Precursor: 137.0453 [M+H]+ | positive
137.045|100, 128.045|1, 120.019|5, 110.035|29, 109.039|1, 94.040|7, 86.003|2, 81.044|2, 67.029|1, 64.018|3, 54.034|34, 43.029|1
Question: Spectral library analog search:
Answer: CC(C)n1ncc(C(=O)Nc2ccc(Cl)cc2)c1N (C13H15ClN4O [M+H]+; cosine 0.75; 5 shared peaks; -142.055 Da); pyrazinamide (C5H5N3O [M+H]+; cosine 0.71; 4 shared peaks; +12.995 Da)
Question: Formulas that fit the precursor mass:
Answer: C5H12S2 (-0.1 ppm), C5H4N4O (-3.6 ppm)
Question: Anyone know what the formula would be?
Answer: C5H4N4O
Question: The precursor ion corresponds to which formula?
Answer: C5H5N4O+
Question: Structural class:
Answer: Pyrazolo3,4-dpyrimidines
Question: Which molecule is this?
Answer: allopurinol
Question: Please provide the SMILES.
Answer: O=c1ncnc2[nH][nH]cc1-2
Question: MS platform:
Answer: Orbitrap ID-X, MSn scans merged into one pseudo-MS2
Question: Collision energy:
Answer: merged NCE 20/40/45/60
